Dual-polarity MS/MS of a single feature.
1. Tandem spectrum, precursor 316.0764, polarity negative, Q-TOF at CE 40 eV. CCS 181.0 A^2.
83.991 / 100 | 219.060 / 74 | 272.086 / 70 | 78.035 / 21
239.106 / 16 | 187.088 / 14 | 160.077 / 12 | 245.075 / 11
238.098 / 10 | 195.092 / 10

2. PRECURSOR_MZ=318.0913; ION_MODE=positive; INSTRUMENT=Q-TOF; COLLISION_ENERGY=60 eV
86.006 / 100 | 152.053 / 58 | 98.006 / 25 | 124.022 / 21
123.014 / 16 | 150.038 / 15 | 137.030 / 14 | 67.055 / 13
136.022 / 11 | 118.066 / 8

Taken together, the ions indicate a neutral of 317.0837 from 316.0764 as [M-H]-, 317.0840 from 318.0913 as [M+H]+.
Which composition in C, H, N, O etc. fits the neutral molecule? C15H15N3O3S. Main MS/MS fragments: from the [M-H]- precursor, 272.086 C14H14N3OS-; 187.088 C11H11N2O-; 83.991 C3H2NS-; 78.035 C5H4N-. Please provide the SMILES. O=C(O)c1cccc(C(=O)NC2(c3nccs3)CCCC2)n1.
